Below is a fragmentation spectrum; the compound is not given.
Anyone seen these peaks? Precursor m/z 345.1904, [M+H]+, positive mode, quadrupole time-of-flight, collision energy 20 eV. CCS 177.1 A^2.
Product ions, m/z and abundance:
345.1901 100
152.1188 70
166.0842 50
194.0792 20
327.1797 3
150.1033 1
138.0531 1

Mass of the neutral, [M+H]+ basis: 345.1904 - 1.0073 = 344.1831 Da
Of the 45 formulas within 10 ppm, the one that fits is C16H23F3N4O (+2.1 ppm, RDBE 6).
Peak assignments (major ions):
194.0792 C8H11F3NO+, loss of C8H13N3
166.0842 C7H11F3N+, loss of C9H13N3O
Substructure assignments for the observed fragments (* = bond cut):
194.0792 *C(=O)C1CCCN(CC(F)(F)F)C1
166.0842 *C1CCCN(CC(F)(F)F)C1
Output: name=N-[2-(dimethylamino)pyridin-3-yl]-N-methyl-1-(2,2,2-trifluoroethyl)piperidine-3-carboxamide; formula=C16H23F3N4O; smiles=CN(C)c1ncccc1N(C)C(=O)C1CCCN(CC(F)(F)F)C1
